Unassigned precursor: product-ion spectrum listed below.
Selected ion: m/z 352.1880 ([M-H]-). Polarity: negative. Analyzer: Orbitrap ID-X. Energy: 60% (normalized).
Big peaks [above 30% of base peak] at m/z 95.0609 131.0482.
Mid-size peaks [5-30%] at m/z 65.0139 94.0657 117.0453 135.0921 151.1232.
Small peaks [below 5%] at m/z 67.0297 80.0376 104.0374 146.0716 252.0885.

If [M-H]- is correct, the neutral compound is 352.1880 + 1.0073 = 353.1953 Da.
Of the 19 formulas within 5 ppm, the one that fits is C18H23N7O (-3.2 ppm, RDBE 11).
Explained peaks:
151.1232 C9H15N2-, loss of C9H7N5O
146.0716 C8H8N3-, loss of C10H14N4O
135.0921 C8H11N2-, loss of C10H11N5O
95.0609 C5H7N2-, loss of C13H15N5O
94.0657 C6H8N-, loss of C12H14N6O
Annotation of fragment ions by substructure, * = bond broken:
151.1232 *c1cnn(C(C)(C)C)c1CC
95.0609 *c1cnn(*)c1CC
94.0657 *Nc1cccc(*)c1
Our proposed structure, CCc1c(C(=O)Nc2cccc(-c3nnnn3C)c2)cnn1C(C)(C)C, matches the formula C18H23N7O.
